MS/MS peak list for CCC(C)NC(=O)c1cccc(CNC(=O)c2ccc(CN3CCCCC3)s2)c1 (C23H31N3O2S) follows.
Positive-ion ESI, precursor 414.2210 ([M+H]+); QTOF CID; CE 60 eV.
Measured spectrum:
(97.011,100)
(119.050,6)
(125.006,99)
(132.045,7)
(149.071,28)
(258.058,8)
CCS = 197.5
